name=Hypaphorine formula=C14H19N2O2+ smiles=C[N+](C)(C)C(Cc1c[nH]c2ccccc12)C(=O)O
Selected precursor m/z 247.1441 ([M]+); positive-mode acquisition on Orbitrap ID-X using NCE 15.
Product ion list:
ABUNDANT, > 30 %	60.0808 [C3H10N+], 188.0707 [C11H10NO2+]
LESS ABUNDANT, 5–30 %	146.0601, 247.1445 [C14H19N2O2+]
